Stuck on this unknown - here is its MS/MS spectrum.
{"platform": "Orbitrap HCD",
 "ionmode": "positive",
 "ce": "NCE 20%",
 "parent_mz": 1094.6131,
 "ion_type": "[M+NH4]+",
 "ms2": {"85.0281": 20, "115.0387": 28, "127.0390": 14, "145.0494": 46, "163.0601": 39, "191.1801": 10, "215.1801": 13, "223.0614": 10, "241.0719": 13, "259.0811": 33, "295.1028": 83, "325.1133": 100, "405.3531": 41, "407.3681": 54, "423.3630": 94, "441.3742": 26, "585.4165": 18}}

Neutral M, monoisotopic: 1076.5767
Identify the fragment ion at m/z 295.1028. C11H19O9+
Going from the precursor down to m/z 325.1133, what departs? C41H71NO12
Which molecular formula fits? C53H88O22
What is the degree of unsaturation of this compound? 10
What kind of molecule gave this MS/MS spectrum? Prenol lipids / Terpene glycosides
NPClassifier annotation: Terpenoids; Triterpenoids; Oleanane triterpenoids
Proposed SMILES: O(CC12CCC(C)(C)CC1C1=CCC3C4(C)CCC(OC5OC(COC6OC(COC7OCC(O)C(O)C7O)C(O)C(O)C6O)C(O)C(O)C5O)C(C)(C)C4CCC3(C)C1(C)CC2O)C1OC(CO)C(O)C(O)C1O
